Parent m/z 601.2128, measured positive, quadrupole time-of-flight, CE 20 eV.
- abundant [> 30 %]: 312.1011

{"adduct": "[2M+Na]+", "neutral_mass": "289.1114", "formula": "C16H16FNO3", "precursor_ion": "C32H32F2N2NaO6+", "fragments": "312.1011 C16H16FNNaO3+", "rdbe": "9"}
